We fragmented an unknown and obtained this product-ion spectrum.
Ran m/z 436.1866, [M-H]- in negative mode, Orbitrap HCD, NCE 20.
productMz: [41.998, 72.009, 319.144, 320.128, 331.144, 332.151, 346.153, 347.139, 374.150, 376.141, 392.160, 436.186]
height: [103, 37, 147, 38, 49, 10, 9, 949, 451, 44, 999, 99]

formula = C24H27N3O5
smiles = CC(O)C(NC(=O)c1ccc(C#Cc2ccc(CN3CCOCC3)cc2)cc1)C(=O)NO
